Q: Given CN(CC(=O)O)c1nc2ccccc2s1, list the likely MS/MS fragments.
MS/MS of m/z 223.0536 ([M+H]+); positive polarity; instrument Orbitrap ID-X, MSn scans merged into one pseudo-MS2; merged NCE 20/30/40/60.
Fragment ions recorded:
> 30 %:
177.0480 [C9H9N2S+] 136.0214 [C7H6NS+] 109.0105
5–30 %:
223.0535 [C10H11N2O2S+] 150.0371 95.0490 77.0385 [C6H5+] 68.9792 65.0385
